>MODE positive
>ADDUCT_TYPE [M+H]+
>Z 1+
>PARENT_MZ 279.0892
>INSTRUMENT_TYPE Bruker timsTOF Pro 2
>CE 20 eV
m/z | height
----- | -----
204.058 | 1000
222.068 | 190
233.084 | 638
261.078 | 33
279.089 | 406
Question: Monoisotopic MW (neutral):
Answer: 278.0815
Question: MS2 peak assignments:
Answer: 261.078 C12H10FN4O2+; 233.084 C11H10FN4O+; 204.058 C10H7FN3O+
Question: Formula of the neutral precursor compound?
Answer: C12H11FN4O3
Question: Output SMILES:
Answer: C(NC(=O)c1nc(C)n(-c2ccc(F)cc2)n1)C(=O)O
Question: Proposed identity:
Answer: 2-{[1-(4-fluorophenyl)-5-methyl-1H-1,2,4-triazol-3-yl]formamido}acetic acid
